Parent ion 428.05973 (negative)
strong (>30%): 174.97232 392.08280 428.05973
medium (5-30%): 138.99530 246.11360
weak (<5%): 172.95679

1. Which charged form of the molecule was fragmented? [M+Cl]-
2. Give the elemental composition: C20H21Cl2NO3
3. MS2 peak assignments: 392.08280 C20H20Cl2NO3-; 246.11360 C14H16NO3-; 174.97232 C7H5Cl2O-; 172.95679 C7H3Cl2O-; 138.99530 C7H4ClO-
4. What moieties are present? amide, alcohol, benzene ring, aryl chloride
5. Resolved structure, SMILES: O=C(NCC1(c2ccccc2)CCOCC1)C(O)c1cc(Cl)cc(Cl)c1
6. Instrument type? Orbitrap ID-X, MSn scans merged into one pseudo-MS2
7. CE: NCE 15/20/40/60 merged
